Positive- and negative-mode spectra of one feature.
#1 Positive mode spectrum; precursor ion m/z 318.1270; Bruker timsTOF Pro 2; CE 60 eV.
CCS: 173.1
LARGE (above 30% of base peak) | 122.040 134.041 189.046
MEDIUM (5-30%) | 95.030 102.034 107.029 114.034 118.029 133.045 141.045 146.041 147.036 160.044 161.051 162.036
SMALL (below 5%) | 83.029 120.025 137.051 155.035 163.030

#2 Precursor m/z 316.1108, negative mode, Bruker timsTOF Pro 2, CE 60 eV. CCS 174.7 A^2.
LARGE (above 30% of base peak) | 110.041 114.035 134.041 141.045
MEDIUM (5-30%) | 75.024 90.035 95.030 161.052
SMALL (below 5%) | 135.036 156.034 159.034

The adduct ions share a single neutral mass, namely 317.1197 from 318.1270 as [M+H]+, 317.1181 from 316.1108 as [M-H]-.
- Anyone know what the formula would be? C16H16FN3O3
- Major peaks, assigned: from the [M+H]+ precursor, 189.046 C10H6FN2O+, 161.051 C9H6FN2+, 160.044 C9H5FN2+, 141.045 C9H5N2+, 95.030 C6H4F+
- Report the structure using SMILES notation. O=C(O)CC1CCCN1C(=O)c1cnn(-c2ccccc2F)c1
